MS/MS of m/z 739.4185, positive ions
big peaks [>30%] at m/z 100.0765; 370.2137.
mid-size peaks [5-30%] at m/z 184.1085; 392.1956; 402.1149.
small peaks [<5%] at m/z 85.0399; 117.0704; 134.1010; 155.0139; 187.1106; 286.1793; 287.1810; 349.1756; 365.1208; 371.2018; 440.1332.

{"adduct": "[2M+H]+", "formula": "C21H27N3O3", "rdbe": "10", "smiles": "c1(C2CC(OC)CN2C(=O)CC=Cc2ccc(C(C)C)cc2)nnc(C)o1", "instrument": "Bruker timsTOF Pro 2", "collision_energy": "stepped 20/40/60 eV", "ccs": "267.7"}
